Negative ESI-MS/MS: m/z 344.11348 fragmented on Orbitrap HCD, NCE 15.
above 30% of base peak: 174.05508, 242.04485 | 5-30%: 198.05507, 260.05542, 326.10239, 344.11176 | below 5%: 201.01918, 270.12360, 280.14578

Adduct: [M-H]-. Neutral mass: 345.1212. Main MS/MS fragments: 326.10239 C18H16NO5-, 260.05542 C13H10NO5-, 242.04485 C13H8NO4-, 198.05507 C12H8NO2-, 174.05508 C10H8NO2-. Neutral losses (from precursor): H2O (water) to 326.10239. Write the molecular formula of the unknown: C18H19NO6. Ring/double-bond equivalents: 10. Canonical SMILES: CC1=C(C(=O)OCC2CCCO2)C2(O)C(=O)c3ccccc3C2(O)N1.
